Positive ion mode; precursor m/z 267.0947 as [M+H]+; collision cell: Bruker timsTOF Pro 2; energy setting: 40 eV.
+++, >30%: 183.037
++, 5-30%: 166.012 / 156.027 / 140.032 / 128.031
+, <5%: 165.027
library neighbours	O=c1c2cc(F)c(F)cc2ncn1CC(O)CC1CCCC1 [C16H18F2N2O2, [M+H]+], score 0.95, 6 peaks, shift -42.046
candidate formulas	C6H12F2N8S (+0.2 ppm), C13H12F2N2O2 (+2.8 ppm), C7H14F4N2O4 (-5.8 ppm), C8H15FN4O3S (+9.5 ppm); 25 CHNOPSFCl formulas within 10 ppm
formula	C13H12F2N2O2
fragments	183.037 C8H5F2N2O+; 166.012 C8H2F2NO+; 165.027 C8H3F2N2+
smiles	O=c1c2cc(F)c(F)cc2ncn1CC1(O)CCC1
